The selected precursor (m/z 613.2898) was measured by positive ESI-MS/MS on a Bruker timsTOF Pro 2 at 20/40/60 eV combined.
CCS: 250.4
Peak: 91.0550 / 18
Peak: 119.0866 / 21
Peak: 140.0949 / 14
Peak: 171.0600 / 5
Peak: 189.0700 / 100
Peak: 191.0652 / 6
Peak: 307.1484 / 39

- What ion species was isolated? [2M+H]+
- Elemental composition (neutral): C16H22N2O2S
- Which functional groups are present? benzene ring
- SMILES: CCC(c1ccccc1)S(=O)Cc1nnc(C(C)(C)C)o1
